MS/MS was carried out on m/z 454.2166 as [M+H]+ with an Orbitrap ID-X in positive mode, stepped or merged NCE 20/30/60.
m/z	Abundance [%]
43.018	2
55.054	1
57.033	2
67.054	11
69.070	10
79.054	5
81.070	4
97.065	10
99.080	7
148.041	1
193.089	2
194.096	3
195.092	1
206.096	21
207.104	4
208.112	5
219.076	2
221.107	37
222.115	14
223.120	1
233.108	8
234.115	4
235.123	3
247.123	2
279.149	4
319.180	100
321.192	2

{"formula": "C25H31N3O3S", "smiles": "O=S1(=O)CCN(Cc2cc(NCC3CCOCC3)c3[nH]c(-c4ccccc4)cc3c2)CC1"}
